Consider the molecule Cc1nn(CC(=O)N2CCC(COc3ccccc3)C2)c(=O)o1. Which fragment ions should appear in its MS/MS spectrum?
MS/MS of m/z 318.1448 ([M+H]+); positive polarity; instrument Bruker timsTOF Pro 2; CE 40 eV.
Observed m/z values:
strong (>30%): 107.049 [C7H7O+] 84.080 [C5H10N+]
medium (5-30%): 231.114 161.096 [C11H13O+] 133.065 [C9H9O+] 119.049 [C8H7O+] 91.055 [C7H7+] 82.065 [C5H8N+]
CCS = 170.2
